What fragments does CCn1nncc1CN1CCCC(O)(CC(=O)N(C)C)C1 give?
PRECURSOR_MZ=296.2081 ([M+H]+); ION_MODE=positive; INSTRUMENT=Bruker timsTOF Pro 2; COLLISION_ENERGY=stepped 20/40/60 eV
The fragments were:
- High (over 30%): 112.0768 [C6H10NO+]	136.0767 [C8H10NO+]	181.1345 [C10H17N2O+]	199.1447 [C10H19N2O2+]	250.1918	268.2024	296.2089 [C14H26N5O2+]
- Mid (5 to 30%): 96.0818 [C6H10N+]	108.0816 [C7H10N+]	122.0970 [C8H12N+]	138.0932 [C8H12NO+]	150.0932 [C9H12NO+]	152.1086 [C9H14NO+]	160.0766	163.1238 [C10H15N2+]	169.1345 [C9H17N2O+]	177.1391	205.1352	223.1449	278.1981 [C14H24N5O+]
